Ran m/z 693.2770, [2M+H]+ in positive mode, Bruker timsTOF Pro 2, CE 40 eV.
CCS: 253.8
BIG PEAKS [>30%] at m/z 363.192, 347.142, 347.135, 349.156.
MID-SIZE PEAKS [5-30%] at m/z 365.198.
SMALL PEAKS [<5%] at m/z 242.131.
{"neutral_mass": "346.1351", "formula": "C18H22N2O3S"}
